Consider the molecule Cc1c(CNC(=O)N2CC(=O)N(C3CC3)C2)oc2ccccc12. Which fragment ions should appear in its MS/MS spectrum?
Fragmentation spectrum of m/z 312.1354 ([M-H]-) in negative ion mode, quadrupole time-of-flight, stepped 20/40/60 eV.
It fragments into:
Product m/z, rel. int.
125.071, 100
131.050, 18
158.061, 6
186.056, 38
243.078, 5
312.136, 21
